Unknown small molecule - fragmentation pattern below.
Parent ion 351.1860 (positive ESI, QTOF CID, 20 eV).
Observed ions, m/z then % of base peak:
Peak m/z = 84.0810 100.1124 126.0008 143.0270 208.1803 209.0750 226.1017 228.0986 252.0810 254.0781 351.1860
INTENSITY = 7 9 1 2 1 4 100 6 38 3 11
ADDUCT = [M+H]+
FORMULA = C17H26N4O2S
GROUPS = amide, urea, piperidine, thiazole
SMILES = Cc1nc(C(=O)N2CCC(NC(=O)NC3CCCCC3)CC2)cs1
NAME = 1-cyclohexyl-3-[1-(2-methyl-1,3-thiazole-4-carbonyl)piperidin-4-yl]urea
